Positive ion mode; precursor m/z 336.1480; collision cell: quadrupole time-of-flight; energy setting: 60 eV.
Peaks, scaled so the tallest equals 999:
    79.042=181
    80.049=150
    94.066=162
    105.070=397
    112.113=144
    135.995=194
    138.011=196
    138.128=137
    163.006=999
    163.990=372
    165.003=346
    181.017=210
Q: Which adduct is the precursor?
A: [M+H]+
Q: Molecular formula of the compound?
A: C17H22ClN3O2
Q: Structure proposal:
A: C(O)(CN1CCC(C)CC1)Cn1cnc2ccc(Cl)cc2c1=O
